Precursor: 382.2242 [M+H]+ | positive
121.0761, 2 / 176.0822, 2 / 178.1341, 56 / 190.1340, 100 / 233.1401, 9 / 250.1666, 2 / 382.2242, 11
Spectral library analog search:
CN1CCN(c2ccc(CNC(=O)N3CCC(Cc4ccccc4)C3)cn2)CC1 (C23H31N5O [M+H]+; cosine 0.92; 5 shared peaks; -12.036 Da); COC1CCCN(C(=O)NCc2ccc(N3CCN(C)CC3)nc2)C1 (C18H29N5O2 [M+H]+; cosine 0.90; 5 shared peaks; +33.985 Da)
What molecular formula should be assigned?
C21H27N5O2
Please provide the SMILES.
CN1CCN(c2ccc(CNC(=O)NC3c4ccccc4CC3O)cn2)CC1
Can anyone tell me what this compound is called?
3-(2-hydroxy-2,3-dihydro-1H-inden-1-yl)-1-{[6-(4-methylpiperazin-1-yl)pyridin-3-yl]methyl}urea
Instrument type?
Orbitrap ID-X
Collision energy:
NCE 20
